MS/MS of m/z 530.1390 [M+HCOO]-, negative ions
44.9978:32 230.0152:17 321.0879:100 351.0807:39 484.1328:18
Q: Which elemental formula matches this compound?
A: C27H23N3O4S
Q: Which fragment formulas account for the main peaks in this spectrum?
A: 484.1328 C27H22N3O4S-, 351.0807 C19H15N2O3S-, 230.0152 C11H6N2O2S-
Q: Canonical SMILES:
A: COc1cccc(Cn2c(SCC(=O)NCc3ccccc3)nc3c(oc4ccccc43)c2=O)c1
Q: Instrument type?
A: Orbitrap ID-X
Q: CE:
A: NCE 20%
